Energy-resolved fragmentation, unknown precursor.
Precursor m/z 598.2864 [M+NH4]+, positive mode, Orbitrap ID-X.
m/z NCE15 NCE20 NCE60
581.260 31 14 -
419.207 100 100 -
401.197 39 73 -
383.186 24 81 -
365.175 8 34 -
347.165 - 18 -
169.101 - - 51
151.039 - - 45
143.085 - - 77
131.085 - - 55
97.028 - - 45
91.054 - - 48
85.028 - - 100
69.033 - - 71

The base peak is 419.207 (C23H31O7+) when the collision energy is low and 85.028 (C4H5O2+) when it is high.
FORMULA: C29H40O12
CLASS: Steroidal glycosides
SMILES: CC12CCC3C(CCC4(OC5OC(CO)C(O)C(O)C5O)C5OC5CCC34O)C1(O)CC(O)C2c1ccc(=O)oc1
